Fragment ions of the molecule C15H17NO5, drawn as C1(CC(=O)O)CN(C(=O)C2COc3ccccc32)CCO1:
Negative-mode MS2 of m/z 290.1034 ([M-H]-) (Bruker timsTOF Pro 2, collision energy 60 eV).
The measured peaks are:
{"mz": [93.032, 106.041, 107.052, 117.036, 119.050, 131.048, 133.030, 133.066, 157.055],
 "intensity": [52, 63, 46, 51, 1000, 58, 104, 61, 72]}
Collision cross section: 170.2
